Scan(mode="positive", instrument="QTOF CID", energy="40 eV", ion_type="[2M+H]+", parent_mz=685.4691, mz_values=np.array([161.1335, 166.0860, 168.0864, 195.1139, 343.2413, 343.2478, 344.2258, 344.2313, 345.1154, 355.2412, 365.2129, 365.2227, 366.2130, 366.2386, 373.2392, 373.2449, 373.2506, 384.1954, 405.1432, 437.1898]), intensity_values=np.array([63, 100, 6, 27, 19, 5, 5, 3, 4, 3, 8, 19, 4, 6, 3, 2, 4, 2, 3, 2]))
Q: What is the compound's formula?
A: C21H30N2O2
Q: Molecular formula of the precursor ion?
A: C42H61N4O4+
Q: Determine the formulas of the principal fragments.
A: 195.1139 C10H15N2O2+; 166.0860 C9H12NO2+; 161.1335 C12H17+
Q: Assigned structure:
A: Cc1noc(C)c1C(C)CC(=O)NCc1c(C)c(C)c(C)c(C)c1C
